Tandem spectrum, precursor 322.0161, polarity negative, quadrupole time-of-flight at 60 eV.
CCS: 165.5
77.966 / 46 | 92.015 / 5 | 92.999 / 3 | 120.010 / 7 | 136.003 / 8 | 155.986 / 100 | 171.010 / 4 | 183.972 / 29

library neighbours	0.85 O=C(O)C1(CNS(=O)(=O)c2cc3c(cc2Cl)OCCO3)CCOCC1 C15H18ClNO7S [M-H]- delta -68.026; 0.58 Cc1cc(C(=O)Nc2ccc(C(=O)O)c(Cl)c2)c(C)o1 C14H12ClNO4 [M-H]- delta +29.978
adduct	[M-H]-
formula	C11H14ClNO6S
fragments	77.966 NO2S-
smiles	c1c(OC)c(OC)cc(Cl)c1S(=O)(=O)NCCC(=O)O
name	3-(2-chloro-4,5-dimethoxybenzenesulfonamido)propanoic acid
